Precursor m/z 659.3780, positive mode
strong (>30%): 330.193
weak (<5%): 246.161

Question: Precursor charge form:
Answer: [2M+H]+
Question: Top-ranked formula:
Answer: C17H23N5O2
Question: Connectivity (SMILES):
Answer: C1CCCc2n[nH]c(C(=O)N3CCCCCC3c3noc(C)n3)c21
Question: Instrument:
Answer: Bruker timsTOF Pro 2
Question: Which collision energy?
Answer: 20 eV
Question: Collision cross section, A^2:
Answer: 254.8
